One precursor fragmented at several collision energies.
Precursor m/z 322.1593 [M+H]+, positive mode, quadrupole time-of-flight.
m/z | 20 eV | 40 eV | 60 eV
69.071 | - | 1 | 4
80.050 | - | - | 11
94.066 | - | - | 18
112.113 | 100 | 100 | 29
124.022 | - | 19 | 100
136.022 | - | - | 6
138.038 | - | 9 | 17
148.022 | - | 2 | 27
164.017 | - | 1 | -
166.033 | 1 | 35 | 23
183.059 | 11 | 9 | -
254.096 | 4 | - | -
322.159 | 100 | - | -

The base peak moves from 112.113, C7H14N+, at the lowest energy to 124.022, C6H6NS+, at the highest.
1. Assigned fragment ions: 183.059 C8H11N2OS+, 166.033 C8H8NOS+, 148.022 C8H6NS+, 138.038 C7H8NS+, 124.022 C6H6NS+, 112.113 C7H14N+, 94.066 C6H8N+, 80.050 C5H6N+
2. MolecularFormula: C16H23N3O2S
3. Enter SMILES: CN(CC(=O)Nc1ccccc1SCC(N)=O)C1CCCC1
